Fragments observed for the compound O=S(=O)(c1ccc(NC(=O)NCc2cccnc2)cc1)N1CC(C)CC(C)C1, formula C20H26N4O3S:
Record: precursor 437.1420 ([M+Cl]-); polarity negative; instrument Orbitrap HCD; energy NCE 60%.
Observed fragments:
Tall (above 30% of base peak) at m/z 155.0040 107.0371 267.1166 [C13H19N2O2S-].
Medium (5-30%) at m/z 91.0423 [C6H5N-].
